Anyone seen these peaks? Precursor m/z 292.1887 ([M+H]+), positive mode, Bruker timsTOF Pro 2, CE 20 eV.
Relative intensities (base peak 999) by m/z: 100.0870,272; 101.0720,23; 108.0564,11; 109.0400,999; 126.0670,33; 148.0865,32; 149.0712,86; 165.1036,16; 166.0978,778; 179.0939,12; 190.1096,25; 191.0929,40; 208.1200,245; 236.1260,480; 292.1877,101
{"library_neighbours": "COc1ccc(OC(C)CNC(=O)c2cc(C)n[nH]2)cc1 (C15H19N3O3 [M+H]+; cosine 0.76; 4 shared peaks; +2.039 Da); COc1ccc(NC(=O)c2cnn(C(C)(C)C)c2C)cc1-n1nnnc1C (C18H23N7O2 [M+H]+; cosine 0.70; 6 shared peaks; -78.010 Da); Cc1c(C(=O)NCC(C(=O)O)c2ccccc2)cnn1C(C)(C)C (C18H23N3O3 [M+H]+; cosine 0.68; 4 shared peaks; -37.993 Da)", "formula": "C13H21N7O", "smiles": "n1n[nH]c(C(C)CNC(=O)c2cc(C)n(C(C)(C)C)n2)n1"}
